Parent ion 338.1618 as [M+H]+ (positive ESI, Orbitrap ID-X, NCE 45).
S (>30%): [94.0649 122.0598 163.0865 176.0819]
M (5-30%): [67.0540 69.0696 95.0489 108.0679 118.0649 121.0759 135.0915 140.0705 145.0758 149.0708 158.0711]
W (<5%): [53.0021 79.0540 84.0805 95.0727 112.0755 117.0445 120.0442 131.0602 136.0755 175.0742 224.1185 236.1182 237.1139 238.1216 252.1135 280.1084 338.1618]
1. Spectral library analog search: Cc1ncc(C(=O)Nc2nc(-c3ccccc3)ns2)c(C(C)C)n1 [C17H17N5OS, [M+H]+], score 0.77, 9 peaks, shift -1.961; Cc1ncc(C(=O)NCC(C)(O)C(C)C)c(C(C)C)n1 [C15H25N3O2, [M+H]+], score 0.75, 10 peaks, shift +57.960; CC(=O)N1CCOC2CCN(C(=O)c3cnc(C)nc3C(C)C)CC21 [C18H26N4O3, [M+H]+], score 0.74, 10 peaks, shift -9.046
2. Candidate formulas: C9H21FN9O2P (+1.6 ppm), C18H19N5O2 (+1.9 ppm), C10H23N7O4S (+3.9 ppm), C13H20ClN9 (+4.5 ppm); 20 CHNOPSFCl formulas within 5 ppm
3. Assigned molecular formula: C18H19N5O2
4. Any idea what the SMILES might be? c1(OC(=O)c2cnc(C)nc2C(C)C)ccc(-c2ncn(C)n2)cc1
